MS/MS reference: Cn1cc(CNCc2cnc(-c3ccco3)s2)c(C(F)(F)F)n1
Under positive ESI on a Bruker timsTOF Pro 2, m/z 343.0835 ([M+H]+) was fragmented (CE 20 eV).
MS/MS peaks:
# Big peaks (above 30% of base peak)
152.017 [C7H6NOS+]	343.085 [C14H14F3N4OS+]
# Mid-size peaks (5-30%)
163.048 [C6H6F3N2+]	164.017 [C8H6NOS+]
CCS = 172.4
